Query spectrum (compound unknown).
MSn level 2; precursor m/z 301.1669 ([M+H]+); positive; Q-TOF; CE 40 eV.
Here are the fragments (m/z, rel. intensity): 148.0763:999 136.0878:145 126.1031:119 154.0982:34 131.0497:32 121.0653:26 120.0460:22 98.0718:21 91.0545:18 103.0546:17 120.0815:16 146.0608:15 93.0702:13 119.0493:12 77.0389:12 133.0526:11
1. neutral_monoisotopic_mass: 300.1586
2. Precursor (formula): C16H21N4O2+
3. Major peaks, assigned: 154.0982 C7H12N3O+; 148.0763 C9H10NO+; 136.0878 C7H10N3+; 131.0497 C9H7O+; 126.1031 C6H12N3+
4. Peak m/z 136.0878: C7H10N3+
5. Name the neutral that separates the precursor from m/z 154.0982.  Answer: C9H9NO
6. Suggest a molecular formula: C16H20N4O2
7. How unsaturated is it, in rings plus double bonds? 9
8. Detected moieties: amide; secondary amine; benzene ring; pyrazole
9. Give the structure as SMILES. CCc1cc(NC(=O)C2NCCOc3ccccc32)nn1C
